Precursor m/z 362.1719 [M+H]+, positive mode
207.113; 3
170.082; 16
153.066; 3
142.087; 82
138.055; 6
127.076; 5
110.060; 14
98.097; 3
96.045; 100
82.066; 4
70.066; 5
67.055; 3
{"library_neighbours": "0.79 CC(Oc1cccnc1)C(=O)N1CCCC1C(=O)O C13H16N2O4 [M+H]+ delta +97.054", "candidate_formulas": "C18H23N3O5 (+2.4 ppm), C21H28ClNS (+4.2 ppm), C16H20FN7O2 (-4.5 ppm), C18H26ClF2NO2 (+7.2 ppm), C12H28ClN3O7 (+8.4 ppm); 63 CHNOPSFCl formulas within 10 ppm", "formula": "C18H23N3O5", "fragments": "170.082 C8H12NO3+, 142.087 C7H12NO2+, 96.045 C5H6NO+", "groups": "ester; amide; methoxy; pyridine; piperidine; pyrrolidine", "smiles": "COC(=O)C1CCN(C(=O)C(=O)N2CCC(Oc3ccncc3)C2)CC1", "instrument": "Bruker timsTOF Pro 2", "collision_energy": "40 eV", "ccs": "190.8"}
